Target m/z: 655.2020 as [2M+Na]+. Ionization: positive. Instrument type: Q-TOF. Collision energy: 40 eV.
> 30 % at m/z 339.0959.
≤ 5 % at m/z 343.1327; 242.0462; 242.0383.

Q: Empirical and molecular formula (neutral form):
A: C16H16N2O5
Q: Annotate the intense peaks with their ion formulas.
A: 339.0959 C16H16N2NaO5+
Q: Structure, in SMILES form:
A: O=C(O)C1CCCN1C(=O)c1ccc(Cn2ccccc2=O)o1
